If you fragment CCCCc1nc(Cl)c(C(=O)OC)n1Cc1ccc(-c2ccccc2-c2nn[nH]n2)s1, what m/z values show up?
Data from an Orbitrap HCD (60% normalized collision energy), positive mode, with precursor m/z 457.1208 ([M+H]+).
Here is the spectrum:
142.0648 <7.2>
155.0599 <6.6>
157.0523 <6.6> <C7H10ClN2+>
168.0679 <6.1>
169.0757 <55.3>
179.0601 <6.4>
181.0757 <7.6>
184.0338 <56.1>
186.0368 <14.8>
196.0212 <5.8>
203.0578 <100.0> <C8H12ClN2O2+>
213.0479 <30.7> <C12H9N2S+>
